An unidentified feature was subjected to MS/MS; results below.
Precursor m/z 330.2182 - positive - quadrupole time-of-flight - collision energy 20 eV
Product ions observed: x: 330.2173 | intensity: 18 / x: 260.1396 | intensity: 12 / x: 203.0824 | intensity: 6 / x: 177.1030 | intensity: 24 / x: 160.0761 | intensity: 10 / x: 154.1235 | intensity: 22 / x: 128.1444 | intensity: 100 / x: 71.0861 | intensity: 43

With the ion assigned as [M+H]+, the free molecule has mass 330.2182 - 1.0073 = 329.2109.
Accurate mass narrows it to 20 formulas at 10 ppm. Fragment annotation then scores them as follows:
C19H27N3O2 +1.8 ppm, 100%
C14H28ClN7 +4.4 ppm, 90%
C12H24FN9O +6.5 ppm, 95%
In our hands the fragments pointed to C19H27N3O2: +1.8 ppm, RDBE 8.
Proposed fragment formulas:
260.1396 C14H18N3O2+, loss of C5H10
177.1030 C10H13N2O+, loss of C9H15NO
154.1235 C9H16NO+, loss of C10H12N2O
128.1444 C8H18N+, loss of C11H10N2O2
71.0861 C5H11+, loss of C14H17N3O2
Interpreted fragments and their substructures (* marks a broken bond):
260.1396 *N(C(=O)NCC1CC(=O)Nc2ccccc21)C1CC1
177.1030 *NCC1CC(=O)Nc2ccccc21
154.1235 *C(=O)N(C1CC1)C(C)C(C)C
128.1444 *N(C1CC1)C(C)C(C)C
It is 3-cyclopropyl-3-(3-methylbutan-2-yl)-1-[(2-oxo-1,2,3,4-tetrahydroquinolin-4-yl)methyl]urea, C19H27N3O2; SMILES string CC(C)C(C)N(C(=O)NCC1CC(=O)Nc2ccccc21)C1CC1.
